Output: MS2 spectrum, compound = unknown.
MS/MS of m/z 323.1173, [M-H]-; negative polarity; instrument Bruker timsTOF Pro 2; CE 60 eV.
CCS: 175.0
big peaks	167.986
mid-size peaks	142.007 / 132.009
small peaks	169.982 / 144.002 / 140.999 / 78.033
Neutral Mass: 324.1241
Precursor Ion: C16H20ClN2O3-
Fragments: 167.986 C7H3ClNO2-; 142.007 C6H5ClNO-; 132.009 C7H2NO2-
Formula: C16H21ClN2O3
Rdbe: 7
Groups: amide; lactam; benzene ring; aryl chloride
Name: N-[3-chloro-2-(propan-2-yloxy)phenyl]-1-methyl-6-oxopiperidine-2-carboxamide
Smiles: CC(C)Oc1c(Cl)cccc1NC(=O)C1CCCC(=O)N1C
